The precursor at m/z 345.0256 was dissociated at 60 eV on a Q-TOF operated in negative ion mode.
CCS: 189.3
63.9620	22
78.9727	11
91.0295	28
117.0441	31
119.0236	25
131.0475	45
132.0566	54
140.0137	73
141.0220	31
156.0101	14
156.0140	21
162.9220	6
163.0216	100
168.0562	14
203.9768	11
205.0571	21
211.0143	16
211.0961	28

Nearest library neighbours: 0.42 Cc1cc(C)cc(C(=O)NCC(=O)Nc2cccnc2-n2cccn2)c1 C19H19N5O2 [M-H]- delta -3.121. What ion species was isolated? [M-H]-. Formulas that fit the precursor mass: C9H15F5O4S2 (-0.9 ppm), C12H15ClN4O2S2 (+1.1 ppm), C7H16Cl2N8S2 (+3.6 ppm), C8H14F4O8S (-4.8 ppm), C8H16ClF4N2O2PS (+9.8 ppm); 137 CHNOPSFCl formulas within 10 ppm. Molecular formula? C12H15ClN4O2S2. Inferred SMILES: c1nc(CN(C)S(=O)(=O)c2cnc(NCC)c(Cl)c2)cs1.
